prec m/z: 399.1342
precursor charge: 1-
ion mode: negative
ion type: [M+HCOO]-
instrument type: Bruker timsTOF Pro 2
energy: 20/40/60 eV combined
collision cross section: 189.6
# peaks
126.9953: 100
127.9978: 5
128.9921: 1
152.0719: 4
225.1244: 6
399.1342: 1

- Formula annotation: C17H23ClN2O4
- Fragment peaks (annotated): 225.1244 C11H17N2O3-; 152.0719 C8H10NO2-; 126.9953 C6H4ClO-
- how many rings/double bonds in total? 7
- Functional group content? amide, alcohol, benzene ring, piperidine, aryl chloride
- Predicted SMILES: CNC(=O)CC1(O)CCCN(C(=O)CCOc2ccccc2Cl)C1
